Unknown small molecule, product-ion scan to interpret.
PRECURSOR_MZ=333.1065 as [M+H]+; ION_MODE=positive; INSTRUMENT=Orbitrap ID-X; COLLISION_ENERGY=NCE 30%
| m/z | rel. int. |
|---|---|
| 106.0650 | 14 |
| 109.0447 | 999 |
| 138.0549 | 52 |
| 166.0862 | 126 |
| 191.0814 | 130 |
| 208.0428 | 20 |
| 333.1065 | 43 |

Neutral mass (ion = [M+H]+): 333.1065 - 1.0073 = 332.0992 Da.
formula_candidates=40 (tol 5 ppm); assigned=C17H17FN2O2S; error=-0.8 ppm; rdbe=10
Peak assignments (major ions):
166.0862 C9H12NO2+, loss of C8H6FNS
138.0549 C7H8NO2+, loss of C10H10FNS
109.0447 C7H6F+, loss of C10H12N2O2S; fluorobenzyl
Fragment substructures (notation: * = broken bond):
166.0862 *Nc1ccc(C(=O)OCC)cc1
138.0549 *Nc1ccc(C(=O)O*)cc1
109.0447 *Cc1ccc(F)cc1
Output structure CCOC(=O)c1ccc(NC(=S)NCc2ccc(F)cc2)cc1, formula C17H17FN2O2S.
